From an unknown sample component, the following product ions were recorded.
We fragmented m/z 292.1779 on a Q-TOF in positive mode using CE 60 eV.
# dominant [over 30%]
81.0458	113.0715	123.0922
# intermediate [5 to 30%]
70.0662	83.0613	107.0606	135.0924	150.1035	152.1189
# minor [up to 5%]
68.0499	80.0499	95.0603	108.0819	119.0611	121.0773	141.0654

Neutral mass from [M+H]+: 292.1779 - 1.0073 = 291.1706 Da.
My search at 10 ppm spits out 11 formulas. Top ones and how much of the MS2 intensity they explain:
C11H22FN5O3 -0.2 ppm, 88%
C14H21N5O2 +3.8 ppm, 100%
C9H22ClN9 +6.7 ppm, 87%
C9H19F2N9 -8.7 ppm, 100%
Fragment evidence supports C14H21N5O2 and C9H19F2N9 equally; accepted formula C14H21N5O2 at +3.8 ppm with RDBE 7.
Consistent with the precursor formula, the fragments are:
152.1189 C8H14N3+, loss of C6H8N2O2
135.0924 C8H11N2+, loss of C6H11N3O2
123.0922 C7H11N2+, loss of C7H11N3O2
113.0715 C5H9N2O+, loss of C9H13N3O
83.0613 C4H7N2+, loss of C10H15N3O2
81.0458 C4H5N2+, loss of C10H17N3O2
70.0662 C4H8N+, loss of C10H14N4O2
Pretty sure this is 1-{2-oxo-2-[3-(1H-pyrazol-5-yl)piperidin-1-yl]ethyl}-1,3-diazinan-2-one, C14H21N5O2, SMILES O=C(CN1CCCNC1=O)N1CCCC(c2ccn[nH]2)C1.
